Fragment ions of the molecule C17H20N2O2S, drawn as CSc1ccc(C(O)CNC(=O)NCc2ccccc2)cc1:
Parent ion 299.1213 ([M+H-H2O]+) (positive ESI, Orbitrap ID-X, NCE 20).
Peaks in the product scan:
Tall, 30-100% at m/z 166.0684 [C9H12NS+].
Medium, 5-30% at m/z 91.0538 [C7H7+] / 119.0727 [C8H9N+].
Short, 0-5% at m/z 299.1224 [C17H19N2OS+].
